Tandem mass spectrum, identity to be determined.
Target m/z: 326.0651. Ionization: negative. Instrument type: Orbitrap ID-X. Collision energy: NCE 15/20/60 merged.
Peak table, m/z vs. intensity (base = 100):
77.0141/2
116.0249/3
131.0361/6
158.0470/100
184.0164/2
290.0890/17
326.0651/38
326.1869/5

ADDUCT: [M+Cl]-
FORMULA: C12H13N5O4
SMILES: C(O)C1OC(n2cc(C#N)c3c(N)ncnc32)C(O)C1O
NAME: Toyocamycin
MAIN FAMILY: Streptomycetaceae
